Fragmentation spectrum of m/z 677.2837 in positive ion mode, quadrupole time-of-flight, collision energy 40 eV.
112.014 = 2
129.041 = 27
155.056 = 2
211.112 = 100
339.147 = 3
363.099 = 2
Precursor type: [2M+H]+. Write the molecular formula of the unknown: C18H18N4O3. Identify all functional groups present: amide; methoxy; benzene ring. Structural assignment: COc1ccccc1-c1ccc(C(C)NC(=O)c2nc(=O)[nH][nH]2)cc1.
